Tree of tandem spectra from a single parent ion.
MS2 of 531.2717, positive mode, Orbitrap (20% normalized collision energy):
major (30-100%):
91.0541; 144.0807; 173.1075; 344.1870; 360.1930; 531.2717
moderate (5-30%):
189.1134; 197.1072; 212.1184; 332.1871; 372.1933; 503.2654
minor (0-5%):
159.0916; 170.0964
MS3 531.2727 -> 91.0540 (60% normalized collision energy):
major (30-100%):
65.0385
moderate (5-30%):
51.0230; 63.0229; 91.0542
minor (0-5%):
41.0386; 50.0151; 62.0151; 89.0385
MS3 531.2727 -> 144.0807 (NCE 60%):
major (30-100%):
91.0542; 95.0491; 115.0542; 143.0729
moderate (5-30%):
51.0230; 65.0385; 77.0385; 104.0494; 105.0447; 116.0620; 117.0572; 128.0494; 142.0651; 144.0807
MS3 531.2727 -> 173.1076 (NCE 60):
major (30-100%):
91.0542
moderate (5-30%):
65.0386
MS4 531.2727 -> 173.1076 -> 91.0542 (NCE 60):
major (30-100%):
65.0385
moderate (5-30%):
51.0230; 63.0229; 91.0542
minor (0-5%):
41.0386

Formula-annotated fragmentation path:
C30H31N10+ -(C23H24N10)-> C7H7+
adduct: [M+H]+
formula: C30H30N10
smiles: c1ccc(Cn2cc(CN(Cc3cn(Cc4ccccc4)nn3)Cc3cn(Cc4ccccc4)nn3)nn2)cc1
